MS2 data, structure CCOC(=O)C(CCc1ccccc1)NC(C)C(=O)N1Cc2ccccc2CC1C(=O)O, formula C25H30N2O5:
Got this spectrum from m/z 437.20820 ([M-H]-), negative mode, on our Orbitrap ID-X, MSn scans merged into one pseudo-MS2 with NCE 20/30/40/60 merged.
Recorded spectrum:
**large (30-100%)** 176.07144 [C10H10NO2-]; 188.10778 [C12H14NO-]; 319.18023 [C21H23N2O-]; 437.20592 [C25H29N2O5-]
**medium (5-30%)** 71.01366 [C3H3O2-]; 72.04524 [C3H6NO-]; 91.05509 [C7H7-]; 130.06600 [C9H8N-]; 186.09213 [C12H12NO-]; 243.11319 [C14H15N2O2-]; 347.17485 [C22H23N2O2-]
**small (0-5%)** 41.99828 [CNO-]; 89.02426; 105.07068 [C8H9-]; 132.08171 [C9H10N-]; 170.09740 [C12H12N-]; 213.10294 [C13H13N2O-]; 225.10265 [C14H13N2O-]; 232.09722 [C13H14NO3-]; 329.16471 [C22H21N2O-]
